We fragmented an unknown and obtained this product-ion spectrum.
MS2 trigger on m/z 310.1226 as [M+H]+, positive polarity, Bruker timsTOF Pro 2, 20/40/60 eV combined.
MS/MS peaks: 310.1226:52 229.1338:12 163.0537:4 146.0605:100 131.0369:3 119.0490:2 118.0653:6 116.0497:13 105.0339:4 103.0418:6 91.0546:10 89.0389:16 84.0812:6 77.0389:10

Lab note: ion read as [M+H]+, so M = 310.1226 - 1.0073 = 309.1153 Da.
The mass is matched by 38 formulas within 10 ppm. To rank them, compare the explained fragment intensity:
C14H19N3O3S +2.0 ppm, 100%
C12H16FN7S -6.0 ppm, 100%
C14H17ClFN5 -1.1 ppm, 98%
C15H20NO4P +7.5 ppm, 98%
The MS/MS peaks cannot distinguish C14H19N3O3S from C12H16FN7S. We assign C14H19N3O3S (+2.0 ppm error, RDBE 7).
Taking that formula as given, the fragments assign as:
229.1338 C14H17N2O+, loss of H3NO2S
146.0605 C9H8NO+, loss of C5H12N2O2S
116.0497 C8H6N+, loss of C6H14N2O3S
91.0546 C7H7+, loss of C7H13N3O3S; benzyl/tropylium
89.0389 C7H5+, loss of C7H15N3O3S
84.0812 C5H10N+, loss of C9H10N2O3S; tetrahydropyridinium (piperidine type)
77.0389 C6H5+, loss of C8H15N3O3S; phenyl
Parts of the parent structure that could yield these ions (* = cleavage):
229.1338 *C1CCCN(Cc2ccc(C#N)c(OC)c2)C1
146.0605 *Cc1ccc(C#N)c(OC)c1
116.0497 *Cc1ccc(C#N)c(*)c1
84.0812 *C1CCCN(*)C1
Pretty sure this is COc1cc(CN2CCCC(S(N)(=O)=O)C2)ccc1C#N - formula checks out as C14H19N3O3S.
